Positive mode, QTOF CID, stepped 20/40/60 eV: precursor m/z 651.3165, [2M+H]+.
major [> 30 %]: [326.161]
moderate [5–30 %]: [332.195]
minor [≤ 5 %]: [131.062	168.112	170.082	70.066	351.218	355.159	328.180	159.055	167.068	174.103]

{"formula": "C17H19N5O2", "smiles": "CCc1nc(C2CCCN2C(=O)Cc2n[nH]c3ccccc23)no1", "name": "1-[2-(5-ethyl-1,2,4-oxadiazol-3-yl)pyrrolidin-1-yl]-2-(1H-indazol-3-yl)ethan-1-one"}
